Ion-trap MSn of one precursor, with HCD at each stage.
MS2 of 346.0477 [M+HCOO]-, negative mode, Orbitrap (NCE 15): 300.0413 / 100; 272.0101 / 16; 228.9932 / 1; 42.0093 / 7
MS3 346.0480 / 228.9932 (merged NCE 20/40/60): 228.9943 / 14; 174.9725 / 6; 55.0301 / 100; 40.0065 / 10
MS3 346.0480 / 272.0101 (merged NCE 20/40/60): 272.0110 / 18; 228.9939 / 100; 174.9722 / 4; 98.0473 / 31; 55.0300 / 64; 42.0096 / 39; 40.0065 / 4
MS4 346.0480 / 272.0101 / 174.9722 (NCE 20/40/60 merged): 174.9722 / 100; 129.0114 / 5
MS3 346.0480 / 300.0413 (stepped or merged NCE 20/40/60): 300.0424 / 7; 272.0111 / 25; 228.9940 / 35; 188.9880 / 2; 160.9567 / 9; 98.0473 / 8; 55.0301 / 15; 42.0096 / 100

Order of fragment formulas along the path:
C12H14Cl2N5O3-, minus C3H6O2 gives C9H8Cl2N5O-, minus C2H3N5 gives C7H5Cl2O-
C12H14Cl2N5O3-, minus CH2O2 gives C11H12Cl2N5O-
formula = C11H13Cl2N5O
smiles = CCOc1c(Cl)cc(Cl)cc1CNc1nnnn1C
